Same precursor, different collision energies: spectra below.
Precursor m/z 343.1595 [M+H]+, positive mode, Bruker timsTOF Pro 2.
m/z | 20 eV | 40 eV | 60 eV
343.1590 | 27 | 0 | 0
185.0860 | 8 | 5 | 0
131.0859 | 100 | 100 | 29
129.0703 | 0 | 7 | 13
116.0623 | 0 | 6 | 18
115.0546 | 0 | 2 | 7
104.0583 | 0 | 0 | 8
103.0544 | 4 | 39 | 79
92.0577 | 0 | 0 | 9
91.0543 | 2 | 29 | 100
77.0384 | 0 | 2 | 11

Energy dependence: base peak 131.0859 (C10H11+) at low CE -> 91.0543 (C7H7+) at high CE.
- Fragment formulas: 131.0859 C10H11+; 129.0703 C10H9+; 116.0623 C9H8+; 103.0544 C8H7+; 91.0543 C7H7+; 77.0384 C6H5+
- Composition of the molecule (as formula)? C18H22N4OS
- Structural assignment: Cc1nsc(N2CCN(C(=O)C3(c4ccccc4)CCC3)CC2)n1
